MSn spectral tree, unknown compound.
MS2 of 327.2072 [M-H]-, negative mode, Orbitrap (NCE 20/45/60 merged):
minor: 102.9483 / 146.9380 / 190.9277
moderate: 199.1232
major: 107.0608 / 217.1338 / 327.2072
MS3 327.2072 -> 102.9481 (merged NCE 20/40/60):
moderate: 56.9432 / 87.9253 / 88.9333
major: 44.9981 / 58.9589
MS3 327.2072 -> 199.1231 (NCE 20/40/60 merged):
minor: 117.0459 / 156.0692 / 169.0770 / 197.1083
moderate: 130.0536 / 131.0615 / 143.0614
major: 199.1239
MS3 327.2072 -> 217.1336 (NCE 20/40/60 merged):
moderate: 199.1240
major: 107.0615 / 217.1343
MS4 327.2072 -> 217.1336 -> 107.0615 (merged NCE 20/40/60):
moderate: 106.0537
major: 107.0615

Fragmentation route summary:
C20H27N2O2- -(C7H12O2)-> C13H15N2-
C20H27N2O2- -(C7H10O)-> C13H17N2O- -(C7H10O)-> C6H7N2-
Question: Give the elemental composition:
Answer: C20H28N2O2
Question: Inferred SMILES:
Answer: O=C(Nc1ccccc1NC(=O)C1CCCCC1)C1CCCCC1
